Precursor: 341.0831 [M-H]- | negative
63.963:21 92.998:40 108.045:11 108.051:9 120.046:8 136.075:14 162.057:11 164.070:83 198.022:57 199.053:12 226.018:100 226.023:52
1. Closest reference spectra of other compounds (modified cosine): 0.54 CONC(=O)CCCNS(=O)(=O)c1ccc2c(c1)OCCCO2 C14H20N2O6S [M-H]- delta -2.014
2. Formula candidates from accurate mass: C13H21Cl2FN2O3 (-2.8 ppm), C14H18N2O6S (+5.3 ppm), C9H14ClF3N8O (-8.0 ppm); 103 CHNOPSFCl formulas within 10 ppm
3. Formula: C14H18N2O6S
4. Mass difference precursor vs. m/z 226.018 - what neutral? C5H9NO2
5. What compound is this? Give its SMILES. O=C(O)c1ccc(S(=O)(=O)N2CCCC2C(=O)N2CCCC2)o1
6. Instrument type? Bruker timsTOF Pro 2
7. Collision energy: 40 eV
8. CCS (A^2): 176.5
